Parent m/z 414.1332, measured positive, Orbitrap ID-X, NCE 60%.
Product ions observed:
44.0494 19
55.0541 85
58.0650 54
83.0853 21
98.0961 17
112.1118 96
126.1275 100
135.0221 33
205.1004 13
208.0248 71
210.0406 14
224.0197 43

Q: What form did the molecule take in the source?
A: [M+H]+
Q: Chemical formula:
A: C18H27N3O2S3
Q: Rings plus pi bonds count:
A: 7
Q: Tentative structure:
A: C1CCC(C)N(CCNS(=O)(=O)c2ccc(-c3nc(C(C)C)cs3)s2)C1
Q: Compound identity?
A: N-[2-(2-METHYLPIPERIDIN-1-YL)ETHYL]-5-[4-(PROPAN-2-YL)-1,3-THIAZOL-2-YL]THIOPHENE-2-SULFONAMIDE
